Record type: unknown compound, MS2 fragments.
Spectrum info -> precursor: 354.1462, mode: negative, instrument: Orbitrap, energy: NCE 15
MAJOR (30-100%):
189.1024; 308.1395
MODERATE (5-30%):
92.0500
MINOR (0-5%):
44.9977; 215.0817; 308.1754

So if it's [M+HCOO]-, the molecule itself is 354.1462 - 44.9982 = 309.1480 Da.
Taking C18H19N3O2 from the 13 candidates at 5 ppm (+0.9 ppm error, RDBE 11).
Fragment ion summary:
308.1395 C18H18N3O2-, loss of formic acid from the adduct (CH2O2)
189.1024 C11H13N2O-, loss of C8H7NO3
92.0500 C6H6N-, loss of C13H14N2O4
Each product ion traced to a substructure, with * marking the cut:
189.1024 *Nc1ccc(C)c(N2CCCC2=O)c1
92.0500 *Nc1ccccc1
Confirmed: Cc1ccc(NC(=O)Nc2ccccc2)cc1N1CCCC1=O (C18H19N3O2).
